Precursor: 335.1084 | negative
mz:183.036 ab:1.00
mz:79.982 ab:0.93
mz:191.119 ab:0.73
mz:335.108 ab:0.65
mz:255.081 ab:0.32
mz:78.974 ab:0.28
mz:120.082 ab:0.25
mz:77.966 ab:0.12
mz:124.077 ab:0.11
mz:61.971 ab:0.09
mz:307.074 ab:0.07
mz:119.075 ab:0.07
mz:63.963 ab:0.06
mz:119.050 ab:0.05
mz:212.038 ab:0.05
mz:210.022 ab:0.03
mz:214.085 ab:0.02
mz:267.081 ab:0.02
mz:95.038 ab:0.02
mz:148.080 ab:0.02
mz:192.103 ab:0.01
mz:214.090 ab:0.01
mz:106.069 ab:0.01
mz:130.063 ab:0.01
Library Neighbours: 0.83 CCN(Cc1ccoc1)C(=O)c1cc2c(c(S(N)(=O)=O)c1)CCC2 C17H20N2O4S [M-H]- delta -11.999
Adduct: [M-H]-
Neutral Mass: 336.1144
Candidate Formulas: C19H19F3S (-0.8 ppm), C14H14F2N6O2 (+3.1 ppm), C16H20N2O4S (+3.9 ppm), C17H13FN6O (+6.5 ppm); 77 CHNOPSFCl formulas within 10 ppm
Formula: C16H20N2O4S
Smiles: c1cocc1CN(CC)C(=O)c1cc(C)c(C)c(S(N)(=O)=O)c1
Instrument: Bruker timsTOF Pro 2
Collision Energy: 40 eV
Ccs: 181.9
